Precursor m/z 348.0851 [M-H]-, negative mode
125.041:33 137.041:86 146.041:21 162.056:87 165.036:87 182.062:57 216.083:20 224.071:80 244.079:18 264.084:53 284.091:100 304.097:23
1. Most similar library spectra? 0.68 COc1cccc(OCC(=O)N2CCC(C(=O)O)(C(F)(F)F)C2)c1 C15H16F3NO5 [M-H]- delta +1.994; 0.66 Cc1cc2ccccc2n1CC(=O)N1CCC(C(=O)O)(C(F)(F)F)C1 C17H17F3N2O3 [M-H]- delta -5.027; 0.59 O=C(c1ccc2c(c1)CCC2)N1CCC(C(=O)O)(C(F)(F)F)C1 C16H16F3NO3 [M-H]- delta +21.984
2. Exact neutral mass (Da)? 349.0937
3. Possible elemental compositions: C16H16F5NS (0.0 ppm), C9H17F2N3O9 (-2.6 ppm), C15H15F4NO4 (-3.9 ppm), C10H21FNO9P (-4.1 ppm), C16H13F6NO (+6.4 ppm); 95 CHNOPSFCl formulas within 10 ppm
4. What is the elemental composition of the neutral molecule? C15H15F4NO4
5. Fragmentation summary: 182.062 C9H9FNO2-; 162.056 C9H8NO2-; 137.041 C8H6FO-
6. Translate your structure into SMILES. Cc1ccc(F)c(OCC(=O)N2CCC(C(=O)O)(C(F)(F)F)C2)c1
7. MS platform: Bruker timsTOF Pro 2
8. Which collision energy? 20 eV
9. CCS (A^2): 169.0
